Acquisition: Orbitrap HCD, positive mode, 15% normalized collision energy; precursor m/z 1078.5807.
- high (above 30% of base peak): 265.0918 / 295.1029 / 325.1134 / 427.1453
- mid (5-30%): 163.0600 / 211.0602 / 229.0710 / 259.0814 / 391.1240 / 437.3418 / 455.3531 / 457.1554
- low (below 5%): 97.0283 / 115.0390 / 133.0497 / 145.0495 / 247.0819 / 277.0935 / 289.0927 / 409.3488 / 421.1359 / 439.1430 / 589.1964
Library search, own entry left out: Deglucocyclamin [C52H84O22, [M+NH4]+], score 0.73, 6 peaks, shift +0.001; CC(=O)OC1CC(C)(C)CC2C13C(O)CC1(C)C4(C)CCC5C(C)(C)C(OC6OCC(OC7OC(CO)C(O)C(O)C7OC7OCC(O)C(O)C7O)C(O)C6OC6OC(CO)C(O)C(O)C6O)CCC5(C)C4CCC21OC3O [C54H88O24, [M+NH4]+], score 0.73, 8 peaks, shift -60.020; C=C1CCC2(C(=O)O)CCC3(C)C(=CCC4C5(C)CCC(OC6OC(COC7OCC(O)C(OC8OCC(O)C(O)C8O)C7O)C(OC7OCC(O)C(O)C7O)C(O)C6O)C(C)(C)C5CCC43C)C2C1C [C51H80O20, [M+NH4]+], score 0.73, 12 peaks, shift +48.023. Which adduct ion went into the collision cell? [M+NH4]+. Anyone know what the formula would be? C52H84O22. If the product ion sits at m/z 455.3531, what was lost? C22H41NO19. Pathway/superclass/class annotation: Terpenoids; Triterpenoids. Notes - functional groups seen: carboxylic acid; alcohol; glycoside. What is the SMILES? CC1(C)CCC2(C(=O)O)C(O)CC3(C)C(=CCC4C5(C)CCC(OC6OC(COC7OCC(O)C(O)C7OC7OCC(O)C(O)C7O)C(O)C(O)C6OC6OC(CO)C(O)C(O)C6O)C(C)(C)C5CCC43C)C2C1.
